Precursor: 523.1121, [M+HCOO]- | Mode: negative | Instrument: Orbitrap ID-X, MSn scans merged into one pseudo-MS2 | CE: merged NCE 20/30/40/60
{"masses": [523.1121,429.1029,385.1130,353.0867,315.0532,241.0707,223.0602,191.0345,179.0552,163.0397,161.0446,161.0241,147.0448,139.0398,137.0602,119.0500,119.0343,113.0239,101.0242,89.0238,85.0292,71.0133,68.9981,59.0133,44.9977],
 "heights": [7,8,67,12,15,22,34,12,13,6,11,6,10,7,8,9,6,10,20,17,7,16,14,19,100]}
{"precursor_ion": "C20H27O14S-", "formula": "C19H26O12S", "np_class": "Terpenoids; Monoterpenoids", "smiles": "COC(=O)C1=COC(OC2OC(CO)C(O)C(O)C2O)C2C(COC(=O)SC)=CC(O)C12", "name": "Paederosidic acid methyl ester", "main_family": "Rubiaceae"}
